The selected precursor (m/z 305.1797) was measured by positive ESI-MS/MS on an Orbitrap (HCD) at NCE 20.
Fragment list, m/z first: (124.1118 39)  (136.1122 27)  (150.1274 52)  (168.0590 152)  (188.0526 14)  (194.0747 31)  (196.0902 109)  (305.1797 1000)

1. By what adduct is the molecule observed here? [M+H]+
2. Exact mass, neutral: 304.1722
3. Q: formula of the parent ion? C16H25N4S+
4. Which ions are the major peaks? 196.0902 C9H14N3S+, 194.0747 C9H12N3S+, 168.0590 C7H10N3S+, 150.1274 C10H16N+, 124.1118 C8H14N+
5. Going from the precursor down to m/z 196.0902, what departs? C7H11N
6. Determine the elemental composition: C16H24N4S
7. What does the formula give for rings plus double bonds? 7
8. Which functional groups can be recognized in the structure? tertiary amine; thioether; pyrrolidine; pyrimidine
9. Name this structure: 4-methyl-2-(methylsulfanyl)-6-(3-{octahydrocyclopenta[c]pyrrol-2-yl}azetidin-1-yl)pyrimidine
10. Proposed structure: CSc1nc(C)cc(N2CC(N3CC4CCCC4C3)C2)n1
